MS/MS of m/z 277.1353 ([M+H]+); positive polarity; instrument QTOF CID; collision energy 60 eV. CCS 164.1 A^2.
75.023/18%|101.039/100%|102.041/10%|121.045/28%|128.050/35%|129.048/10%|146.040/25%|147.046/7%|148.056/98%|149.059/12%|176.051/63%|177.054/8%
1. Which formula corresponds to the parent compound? C15H17FN2O2
2. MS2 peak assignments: 176.051 C10H7FNO+; 148.056 C9H7FN+; 146.040 C9H5FN+; 128.050 C9H6N+
3. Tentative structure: CCOC1CN(C(=O)c2cn(C)c3ccc(F)cc23)C1
